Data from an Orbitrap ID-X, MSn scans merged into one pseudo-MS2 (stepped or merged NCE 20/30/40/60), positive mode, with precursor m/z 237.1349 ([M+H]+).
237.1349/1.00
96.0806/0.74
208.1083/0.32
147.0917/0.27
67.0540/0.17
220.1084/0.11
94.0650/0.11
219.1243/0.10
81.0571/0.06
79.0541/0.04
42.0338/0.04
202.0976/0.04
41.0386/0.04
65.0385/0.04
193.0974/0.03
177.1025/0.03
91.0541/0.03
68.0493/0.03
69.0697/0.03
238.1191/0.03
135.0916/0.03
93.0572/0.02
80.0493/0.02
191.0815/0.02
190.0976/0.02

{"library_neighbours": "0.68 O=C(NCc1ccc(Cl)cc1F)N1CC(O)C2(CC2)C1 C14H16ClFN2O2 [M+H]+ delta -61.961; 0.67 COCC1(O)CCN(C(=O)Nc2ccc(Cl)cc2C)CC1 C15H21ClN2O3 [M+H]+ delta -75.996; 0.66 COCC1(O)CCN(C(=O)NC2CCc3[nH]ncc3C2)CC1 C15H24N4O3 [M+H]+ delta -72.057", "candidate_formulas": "C11H16N4O2 (+1.3 ppm), C11H24OS2 (+3.2 ppm), C8H17FN4O3 (-3.6 ppm), C6H17ClN8 (+4.9 ppm)", "formula": "C11H16N4O2", "smiles": "C(N)(=O)c1cc2n(n1)CC1(CCNCC1)OC2"}
